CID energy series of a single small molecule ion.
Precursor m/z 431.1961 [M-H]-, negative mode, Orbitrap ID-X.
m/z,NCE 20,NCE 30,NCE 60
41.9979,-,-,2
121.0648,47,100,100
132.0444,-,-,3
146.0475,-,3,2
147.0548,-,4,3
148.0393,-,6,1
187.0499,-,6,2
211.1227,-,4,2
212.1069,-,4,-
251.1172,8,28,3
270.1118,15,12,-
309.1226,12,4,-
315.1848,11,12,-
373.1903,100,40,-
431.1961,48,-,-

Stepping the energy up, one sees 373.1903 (C24H25N2O2-) lose its lead to 121.0648 (C8H9O-).
1. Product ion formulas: 373.1903 C24H25N2O2-; 309.1226 C18H17N2O3-; 251.1172 C16H15N2O-; 121.0648 C8H9O-
2. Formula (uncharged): C26H28N2O4
3. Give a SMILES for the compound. Cc1cccc(C)c1OCC(=O)Nc1cccc(NC(=O)COc2c(C)cccc2C)c1
